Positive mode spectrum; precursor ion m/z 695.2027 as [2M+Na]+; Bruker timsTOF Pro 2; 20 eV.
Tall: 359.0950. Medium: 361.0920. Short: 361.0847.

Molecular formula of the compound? C15H17FN4O2S. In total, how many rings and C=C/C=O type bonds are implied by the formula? 9.
